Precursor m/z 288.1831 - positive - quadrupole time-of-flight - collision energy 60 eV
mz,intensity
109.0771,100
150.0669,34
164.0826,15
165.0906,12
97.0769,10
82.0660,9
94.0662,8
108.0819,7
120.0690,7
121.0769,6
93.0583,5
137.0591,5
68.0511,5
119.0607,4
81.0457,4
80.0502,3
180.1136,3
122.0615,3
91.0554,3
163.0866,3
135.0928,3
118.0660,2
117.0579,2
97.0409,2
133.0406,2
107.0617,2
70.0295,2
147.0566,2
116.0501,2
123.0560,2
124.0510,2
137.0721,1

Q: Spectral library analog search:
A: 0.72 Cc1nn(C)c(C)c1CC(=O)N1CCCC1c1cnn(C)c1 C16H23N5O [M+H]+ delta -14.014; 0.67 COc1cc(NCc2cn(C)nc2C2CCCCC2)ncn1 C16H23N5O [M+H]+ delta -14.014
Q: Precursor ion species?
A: [M+H]+
Q: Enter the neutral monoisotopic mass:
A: 287.1746
Q: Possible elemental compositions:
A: C15H21N5O (+4.2 ppm), C15H29NS2 (+5.9 ppm), C12H25N5OS (-7.5 ppm); 10 CHNOPSFCl formulas within 10 ppm
Q: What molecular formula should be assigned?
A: C15H21N5O
Q: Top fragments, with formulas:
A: 165.0906 C8H11N3O+, 164.0826 C8H10N3O+, 150.0669 C7H8N3O+, 121.0769 C7H9N2+, 120.0690 C7H8N2+, 109.0771 C6H9N2+, 97.0769 C5H9N2+, 94.0662 C6H8N+
Q: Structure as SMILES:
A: c1(CNC(=O)c2cnc(C(C)(C)C)nc2)c(C)n[nH]c1C
